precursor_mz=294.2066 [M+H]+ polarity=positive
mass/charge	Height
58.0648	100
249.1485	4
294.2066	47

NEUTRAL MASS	293.1991
FORMULA	C17H27NO3
PRECURSOR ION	C17H28NO3+
FRAGMENTS	249.1485 C15H21O3+; 58.0648 C3H8N+
DIAGNOSTIC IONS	58.0648 = dimethyliminium
NAME	DMAPT
SMILES	CC1=CCCC2(C)OC2C2OC(=O)C(CN(C)C)C2CC1
INSTRUMENT	Orbitrap ID-X
COLLISION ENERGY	NCE 20
